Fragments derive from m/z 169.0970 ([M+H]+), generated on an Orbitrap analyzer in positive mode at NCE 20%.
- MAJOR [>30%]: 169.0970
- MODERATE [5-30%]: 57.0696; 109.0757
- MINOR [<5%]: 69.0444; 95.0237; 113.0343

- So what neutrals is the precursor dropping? C4H8 (butene) to 113.0343
- What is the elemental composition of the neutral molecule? C8H12N2O2
- Report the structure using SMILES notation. CC(C)(C)c1[nH]ncc1C(=O)O
